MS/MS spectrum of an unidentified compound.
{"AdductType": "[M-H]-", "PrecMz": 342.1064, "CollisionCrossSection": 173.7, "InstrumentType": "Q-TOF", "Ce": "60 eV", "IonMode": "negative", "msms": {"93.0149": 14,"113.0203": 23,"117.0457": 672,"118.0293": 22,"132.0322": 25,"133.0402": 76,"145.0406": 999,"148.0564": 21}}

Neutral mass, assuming [M-H]-: 342.1064 + 1.0073 = 343.1137 Da.
Candidate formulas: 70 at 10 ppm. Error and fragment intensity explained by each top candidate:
C11H15F2N9S -0.7 ppm, 100%
C18H15F2N3O2 +1.3 ppm, 100%
C13H18F5N3S -1.4 ppm, 100%
C15H16F3N3O3 -2.0 ppm, 100%
No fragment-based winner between C18H15F2N3O2 and C11H15F2N9S; C18H15F2N3O2 is assigned (+1.3 ppm, RDBE 12).
How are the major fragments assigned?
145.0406 C8H5N2O-, loss of C10H9F2NO
133.0402 C7H5N2O-, loss of C11H9F2NO
117.0457 C7H5N2-, loss of C11H9F2NO2
Fragments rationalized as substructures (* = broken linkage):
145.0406 *Cn1c(=O)[nH]c2ccccc21
133.0402 *n1c(=O)[nH]c2ccccc21
The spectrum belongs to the C18H15F2N3O2 compound O=C(Cn1c(=O)[nH]c2ccccc21)N1CCc2c(F)ccc(F)c2C1.
